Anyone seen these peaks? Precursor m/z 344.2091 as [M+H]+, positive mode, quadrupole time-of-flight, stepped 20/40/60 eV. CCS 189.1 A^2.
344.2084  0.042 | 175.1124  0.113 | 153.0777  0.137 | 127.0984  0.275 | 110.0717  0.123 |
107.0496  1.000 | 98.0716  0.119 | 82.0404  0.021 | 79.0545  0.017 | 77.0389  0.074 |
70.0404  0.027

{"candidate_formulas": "C13H28F3N5S (+0.2 ppm), C18H25N5O2 (+2.9 ppm), C13H23F2N9 (-7.6 ppm); 27 CHNOPSFCl formulas within 10 ppm", "formula": "C18H25N5O2", "groups": "urea; benzene ring", "smiles": "CCn1cnnc1CNC(=O)NCc1ccc(OC2CCCC2)cc1"}
